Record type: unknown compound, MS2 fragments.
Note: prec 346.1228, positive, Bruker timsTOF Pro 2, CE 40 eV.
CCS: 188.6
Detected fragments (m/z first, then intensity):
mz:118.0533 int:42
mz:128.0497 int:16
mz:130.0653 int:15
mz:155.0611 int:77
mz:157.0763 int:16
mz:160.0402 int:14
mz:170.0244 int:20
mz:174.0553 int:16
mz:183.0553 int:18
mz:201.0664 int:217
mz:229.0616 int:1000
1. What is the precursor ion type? [M+H]+
2. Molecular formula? C17H19N3O3S
3. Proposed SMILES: Cc1c(C(=O)O)cnn1-c1ccc(C(=O)N2CCSC(C)C2)cc1
